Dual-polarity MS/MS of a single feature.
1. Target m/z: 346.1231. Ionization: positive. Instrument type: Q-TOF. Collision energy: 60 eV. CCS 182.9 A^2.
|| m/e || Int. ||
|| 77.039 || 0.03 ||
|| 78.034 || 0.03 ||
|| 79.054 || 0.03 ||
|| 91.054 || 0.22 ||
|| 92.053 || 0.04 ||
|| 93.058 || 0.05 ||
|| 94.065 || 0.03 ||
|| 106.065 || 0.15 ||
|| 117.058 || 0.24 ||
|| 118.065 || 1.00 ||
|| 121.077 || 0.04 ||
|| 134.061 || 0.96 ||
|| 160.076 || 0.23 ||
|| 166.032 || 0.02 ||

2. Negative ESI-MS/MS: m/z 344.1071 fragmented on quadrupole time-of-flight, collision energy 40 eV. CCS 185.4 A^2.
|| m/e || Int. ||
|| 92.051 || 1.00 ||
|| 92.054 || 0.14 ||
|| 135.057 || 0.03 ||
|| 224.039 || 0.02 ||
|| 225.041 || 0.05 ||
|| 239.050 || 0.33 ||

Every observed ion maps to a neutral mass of 345.1158 from 346.1231 as [M+H]+, 345.1144 from 344.1071 as [M-H]-.
1. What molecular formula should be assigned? C17H19N3O3S
2. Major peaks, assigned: from the [M-H]- precursor, 239.050 C10H11N2O3S-, 92.051 C6H6N-
3. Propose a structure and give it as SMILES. CC(=O)N1CCc2cc(S(=O)(=O)NCCc3ccccn3)ccc21
